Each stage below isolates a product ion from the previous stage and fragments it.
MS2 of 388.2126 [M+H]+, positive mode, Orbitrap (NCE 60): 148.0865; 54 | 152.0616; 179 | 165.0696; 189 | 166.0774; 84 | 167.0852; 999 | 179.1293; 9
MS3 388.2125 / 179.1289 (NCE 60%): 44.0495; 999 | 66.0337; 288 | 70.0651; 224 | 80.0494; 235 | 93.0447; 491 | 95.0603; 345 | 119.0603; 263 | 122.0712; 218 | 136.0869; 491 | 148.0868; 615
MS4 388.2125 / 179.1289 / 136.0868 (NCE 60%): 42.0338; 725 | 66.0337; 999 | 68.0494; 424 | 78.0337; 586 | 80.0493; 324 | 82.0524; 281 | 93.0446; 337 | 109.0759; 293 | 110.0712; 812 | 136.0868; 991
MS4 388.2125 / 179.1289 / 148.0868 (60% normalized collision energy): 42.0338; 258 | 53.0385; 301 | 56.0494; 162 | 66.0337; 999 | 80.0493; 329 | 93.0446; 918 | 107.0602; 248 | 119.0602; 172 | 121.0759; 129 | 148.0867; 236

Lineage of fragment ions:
C23H26N5O+, minus C14H11NO gives C9H15N4+, minus C2H5N gives C7H10N3+
C23H26N5O+, minus C14H11NO gives C9H15N4+, minus CH5N gives C8H10N3+
Which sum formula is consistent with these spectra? C23H25N5O. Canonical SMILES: Cc1ccc(N2CC(N(C)C(=O)NC(c3ccccc3)c3ccccc3)C2)nn1.
